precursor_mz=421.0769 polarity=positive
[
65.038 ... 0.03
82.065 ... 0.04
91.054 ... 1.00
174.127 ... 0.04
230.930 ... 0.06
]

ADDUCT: [M+H]+
FORMULA: C19H21IN2O
CLASS: Benzylpiperidines
SMILES: O=C(NC1CCN(Cc2ccccc2)CC1)c1ccc(I)cc1
NAME: 4-IBP
INSTRUMENT: Orbitrap ID-X
COLLISION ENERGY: 60% (normalized)
